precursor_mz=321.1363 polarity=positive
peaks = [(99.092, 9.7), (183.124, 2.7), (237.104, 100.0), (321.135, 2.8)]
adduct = [M+H]+
candidate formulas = C15H17FN4O3 (+1.7 ppm), C12H21ClF4N2O (+3.7 ppm), C11H23ClF2N2O4 (-7.6 ppm), C13H17ClN8 (+8.0 ppm); 49 CHNOPSFCl formulas within 10 ppm
formula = C15H17FN4O3
rdbe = 9
smiles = c1(C)noc(CN2CCN(C(=O)c3c(O)cccc3F)CC2)n1
instrument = Bruker timsTOF Pro 2
collision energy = 20 eV
ccs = 177.3
